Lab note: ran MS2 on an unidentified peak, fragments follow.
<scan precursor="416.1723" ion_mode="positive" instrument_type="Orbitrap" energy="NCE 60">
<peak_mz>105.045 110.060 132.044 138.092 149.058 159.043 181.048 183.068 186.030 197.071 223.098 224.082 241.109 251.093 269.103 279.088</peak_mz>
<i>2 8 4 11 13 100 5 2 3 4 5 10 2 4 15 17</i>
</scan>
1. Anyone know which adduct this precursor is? [M+H]+
2. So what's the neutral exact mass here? 415.1644
3. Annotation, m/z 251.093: C14H11N4O+
4. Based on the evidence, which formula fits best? C23H21N5O3
5. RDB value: 16
6. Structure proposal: CCOc1ccc(NC(=O)Cc2nnc3ccc(C(=O)Nc4ccccc4)cn23)cc1
7. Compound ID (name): 3-{[(4-ETHOXYPHENYL)CARBAMOYL]METHYL}-N-PHENYL-[1,2,4]TRIAZOLO[4,3-A]PYRIDINE-6-CARBOXAMIDE
